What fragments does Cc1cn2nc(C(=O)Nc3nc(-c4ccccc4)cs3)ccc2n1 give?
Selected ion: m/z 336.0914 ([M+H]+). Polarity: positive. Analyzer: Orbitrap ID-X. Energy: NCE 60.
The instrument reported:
30-100%:
135.026 203.027
5-30%:
91.054 134.071 148.021 176.017
0-5%:
134.018 160.022
